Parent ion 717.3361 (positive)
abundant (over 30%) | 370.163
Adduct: [2M+Na]+
Neutral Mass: 347.1746
Formula: C20H21N5O
Precursor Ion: C40H42N10NaO2+
Fragments: 370.163 C20H21N5NaO+
Instrument: Bruker timsTOF Pro 2
Collision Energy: 20 eV
Ccs: 290.0
